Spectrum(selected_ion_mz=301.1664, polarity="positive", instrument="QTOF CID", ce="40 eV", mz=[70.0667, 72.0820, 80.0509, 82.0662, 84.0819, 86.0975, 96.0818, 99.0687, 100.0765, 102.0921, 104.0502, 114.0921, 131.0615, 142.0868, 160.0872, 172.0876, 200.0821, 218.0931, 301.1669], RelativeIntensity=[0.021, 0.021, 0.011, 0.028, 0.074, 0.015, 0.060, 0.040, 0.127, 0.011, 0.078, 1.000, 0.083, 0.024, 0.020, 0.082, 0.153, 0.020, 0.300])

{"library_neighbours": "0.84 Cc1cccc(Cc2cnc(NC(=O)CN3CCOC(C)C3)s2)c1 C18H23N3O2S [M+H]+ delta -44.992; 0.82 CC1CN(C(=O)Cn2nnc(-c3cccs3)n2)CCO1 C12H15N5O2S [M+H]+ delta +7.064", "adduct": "[M+H]+", "candidate_formulas": "C16H20N4O2 (+1.7 ppm), C15H24O6 (+6.1 ppm), C9H17FN10O (+6.8 ppm), C13H24N4O2S (-9.6 ppm), C14H19F3N4 (+9.8 ppm); 26 CHNOPSFCl formulas within 10 ppm", "formula": "C16H20N4O2", "smiles": "Cc1nc(-c2ccccc2)n(CC(=O)N2CCOC(C)C2)n1", "name": "2-(3-methyl-5-phenyl-1H-1,2,4-triazol-1-yl)-1-(2-methylmorpholin-4-yl)ethan-1-one"}
